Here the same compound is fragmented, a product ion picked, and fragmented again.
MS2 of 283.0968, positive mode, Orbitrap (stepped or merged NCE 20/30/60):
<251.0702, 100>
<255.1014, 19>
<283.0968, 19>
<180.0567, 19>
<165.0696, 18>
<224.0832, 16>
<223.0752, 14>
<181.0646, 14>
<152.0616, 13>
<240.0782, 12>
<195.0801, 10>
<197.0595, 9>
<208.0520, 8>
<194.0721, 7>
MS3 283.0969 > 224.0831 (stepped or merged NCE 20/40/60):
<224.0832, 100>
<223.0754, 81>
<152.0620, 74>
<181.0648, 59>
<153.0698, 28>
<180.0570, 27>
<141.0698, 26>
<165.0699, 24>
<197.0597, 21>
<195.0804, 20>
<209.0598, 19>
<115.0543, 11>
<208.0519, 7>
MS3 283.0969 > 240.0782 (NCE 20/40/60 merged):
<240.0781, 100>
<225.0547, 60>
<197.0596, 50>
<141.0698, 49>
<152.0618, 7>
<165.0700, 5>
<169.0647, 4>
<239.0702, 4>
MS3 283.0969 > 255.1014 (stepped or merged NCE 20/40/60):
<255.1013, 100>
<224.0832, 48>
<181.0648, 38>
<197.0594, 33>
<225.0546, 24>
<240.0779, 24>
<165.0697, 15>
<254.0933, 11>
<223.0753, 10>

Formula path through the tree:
C17H15O4+ -(C2H3O2)-> C15H12O2+
C17H15O4+ -(C2H3O)-> C15H12O3+
C17H15O4+ -(CO)-> C16H15O3+
1. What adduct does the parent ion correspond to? [M+H-H2O]+
2. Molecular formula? C17H16O5
3. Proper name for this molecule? 3-[(2,3-dimethoxyphenyl)(hydroxy)methyl]-2-benzofuran-1(3H)-one
4. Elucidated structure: COc1cccc(C(O)C2OC(=O)c3ccccc32)c1OC
